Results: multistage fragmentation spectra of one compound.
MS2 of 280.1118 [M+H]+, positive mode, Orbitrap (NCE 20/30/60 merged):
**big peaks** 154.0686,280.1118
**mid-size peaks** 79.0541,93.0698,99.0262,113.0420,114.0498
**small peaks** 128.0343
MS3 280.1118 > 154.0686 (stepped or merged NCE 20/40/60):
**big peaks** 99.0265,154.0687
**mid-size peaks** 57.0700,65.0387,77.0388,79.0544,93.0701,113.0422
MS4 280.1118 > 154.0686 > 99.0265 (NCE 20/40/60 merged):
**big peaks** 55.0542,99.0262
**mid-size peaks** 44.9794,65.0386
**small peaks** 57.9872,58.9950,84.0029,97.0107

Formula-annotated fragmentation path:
C13H18N3O2S+ -(C5H6N2O2)-> C8H12NS+ -(C3H5N)-> C5H7S+
FORMULA	C13H17N3O2S
SMILES	Cc1ocnc1C(=O)NCc1nc(C(C)(C)C)cs1
